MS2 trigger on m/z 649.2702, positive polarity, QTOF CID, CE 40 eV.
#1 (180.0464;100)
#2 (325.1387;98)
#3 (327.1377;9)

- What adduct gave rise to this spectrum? [2M+H]+
- Molecular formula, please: C16H21FN2O2S
